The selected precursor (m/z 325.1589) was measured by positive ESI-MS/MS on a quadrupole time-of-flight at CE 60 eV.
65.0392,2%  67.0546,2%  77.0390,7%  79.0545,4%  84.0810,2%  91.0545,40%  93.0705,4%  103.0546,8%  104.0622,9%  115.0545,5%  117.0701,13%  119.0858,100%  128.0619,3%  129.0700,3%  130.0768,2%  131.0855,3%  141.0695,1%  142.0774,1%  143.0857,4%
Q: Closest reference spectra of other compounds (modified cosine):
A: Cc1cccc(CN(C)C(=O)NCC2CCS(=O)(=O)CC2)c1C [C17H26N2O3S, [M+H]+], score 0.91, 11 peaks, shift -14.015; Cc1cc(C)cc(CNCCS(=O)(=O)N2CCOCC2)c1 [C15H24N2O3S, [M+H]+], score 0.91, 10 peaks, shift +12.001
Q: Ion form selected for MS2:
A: [M+H]+
Q: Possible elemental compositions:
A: C16H24N2O3S (+2.7 ppm), C13H22F2N2O5 (+6.0 ppm), C17H25O4P (+8.0 ppm), C13H20N6O4 (-9.2 ppm); 39 CHNOPSFCl formulas within 10 ppm
Q: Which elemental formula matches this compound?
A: C16H24N2O3S
Q: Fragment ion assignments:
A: 143.0857 C11H11+, 119.0858 C9H11+, 117.0701 C9H9+, 115.0545 C9H7+, 104.0622 C8H8+, 103.0546 C8H7+, 91.0545 C7H7+, 77.0390 C6H5+
Q: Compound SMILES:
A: CNS(=O)(=O)CC(=O)NCC1(c2ccc(C)c(C)c2)CCC1
